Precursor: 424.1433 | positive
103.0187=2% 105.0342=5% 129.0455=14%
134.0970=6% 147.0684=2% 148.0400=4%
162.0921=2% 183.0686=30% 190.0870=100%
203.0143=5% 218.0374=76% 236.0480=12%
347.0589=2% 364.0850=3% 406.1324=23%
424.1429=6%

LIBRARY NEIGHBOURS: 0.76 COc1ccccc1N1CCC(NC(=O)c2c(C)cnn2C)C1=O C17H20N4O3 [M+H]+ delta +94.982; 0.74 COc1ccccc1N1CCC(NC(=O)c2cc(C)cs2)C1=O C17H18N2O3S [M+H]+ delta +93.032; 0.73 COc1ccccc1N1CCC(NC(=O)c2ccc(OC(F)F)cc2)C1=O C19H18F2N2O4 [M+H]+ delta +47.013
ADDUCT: [M+H]+
FORMULA: C23H22ClN3O3
DIAGNOSTIC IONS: 105.0342 = benzoyl
NAME: N1-[5-(3-chloro-4-methoxyphenyl)pyridin-2-yl]-N4-(propan-2-yl)benzene-1,4-dicarboxamide
SMILES: COc1ccc(-c2ccc(NC(=O)c3ccc(C(=O)NC(C)C)cc3)nc2)cc1Cl
INSTRUMENT: Bruker timsTOF Pro 2
COLLISION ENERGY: 40 eV
CCS: 220.4
